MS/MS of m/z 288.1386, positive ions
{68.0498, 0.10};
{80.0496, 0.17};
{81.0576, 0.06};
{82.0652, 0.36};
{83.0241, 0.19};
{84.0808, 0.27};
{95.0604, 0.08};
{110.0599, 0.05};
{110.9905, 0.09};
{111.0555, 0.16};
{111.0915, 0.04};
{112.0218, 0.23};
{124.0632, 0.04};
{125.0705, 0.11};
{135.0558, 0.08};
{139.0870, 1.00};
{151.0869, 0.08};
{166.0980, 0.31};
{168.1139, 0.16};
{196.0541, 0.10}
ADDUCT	[M+H]+
CANDIDATE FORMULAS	C17H18FNO2 (-2.9 ppm), C12H21N3O3S (+3.3 ppm), C10H18FN7S (-5.3 ppm), C13H14FN7 (+6.4 ppm), C9H19F2N3O5 (+7.1 ppm); 26 CHNOPSFCl formulas within 10 ppm
FORMULA	C12H21N3O3S
FRAGMENTS	166.0980 C8H12N3O+; 139.0870 C7H11N2O+; 82.0652 C5H8N+
DIAGNOSTIC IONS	84.0808 = tetrahydropyridinium (piperidine type)
GROUPS	sulfonamide, piperidine
SMILES	CCCCS(=O)(=O)N1CCCC(c2nc(C)no2)C1
INSTRUMENT	Bruker timsTOF Pro 2
COLLISION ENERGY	40 eV
CCS	161.5
